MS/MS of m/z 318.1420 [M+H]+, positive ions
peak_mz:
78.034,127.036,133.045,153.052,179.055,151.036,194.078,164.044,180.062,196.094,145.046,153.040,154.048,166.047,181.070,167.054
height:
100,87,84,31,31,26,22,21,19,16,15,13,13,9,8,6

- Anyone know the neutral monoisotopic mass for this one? 317.1340
- Which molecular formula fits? C17H17F2N3O
- Which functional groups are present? amide; tertiary amine; benzene ring; pyridine; pyrrolidine; aryl fluoride
- Translate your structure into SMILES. CN1CCC(NC(=O)c2ccccn2)C1c1ccc(F)c(F)c1
- Which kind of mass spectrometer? Bruker timsTOF Pro 2
- CE: 60 eV
- CCS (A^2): 175.0
